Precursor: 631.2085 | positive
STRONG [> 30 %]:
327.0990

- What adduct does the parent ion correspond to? [2M+Na]+
- Give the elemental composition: C15H17ClN4O
- Instrument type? Bruker timsTOF Pro 2
- Energy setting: 20 eV
- Collision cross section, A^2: 251.0
